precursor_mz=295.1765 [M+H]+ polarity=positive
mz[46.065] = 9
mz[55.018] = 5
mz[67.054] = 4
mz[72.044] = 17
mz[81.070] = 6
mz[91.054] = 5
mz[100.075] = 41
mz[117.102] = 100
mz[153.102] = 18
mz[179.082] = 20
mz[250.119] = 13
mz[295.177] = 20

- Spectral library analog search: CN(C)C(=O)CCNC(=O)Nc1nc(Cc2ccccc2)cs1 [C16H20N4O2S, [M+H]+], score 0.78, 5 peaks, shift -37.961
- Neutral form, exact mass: 294.1692
- What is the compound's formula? C14H22N4O3
- Observed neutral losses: C2H7N (dimethylamine or ethylamine) to 250.119
- What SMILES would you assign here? O=C(NCCC(=O)N(C)C)Nc1noc2c1CCCCC2
- Instrument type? Orbitrap ID-X
- CE: merged NCE 15/20/30/60
